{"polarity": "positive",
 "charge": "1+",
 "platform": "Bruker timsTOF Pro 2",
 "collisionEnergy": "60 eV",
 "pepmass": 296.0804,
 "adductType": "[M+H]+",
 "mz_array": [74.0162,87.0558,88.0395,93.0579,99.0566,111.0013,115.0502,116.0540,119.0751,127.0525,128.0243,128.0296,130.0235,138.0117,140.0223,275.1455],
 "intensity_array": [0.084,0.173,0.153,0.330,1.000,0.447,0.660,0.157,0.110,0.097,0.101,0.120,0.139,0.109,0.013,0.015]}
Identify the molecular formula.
C13H14ClN3O3
Proposed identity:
N-(3-chlorophenyl)-3-(3-methyl-2,5-dioxoimidazolidin-1-yl)propanamide
Molecular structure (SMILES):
CN1CC(=O)N(CCC(=O)Nc2cccc(Cl)c2)C1=O
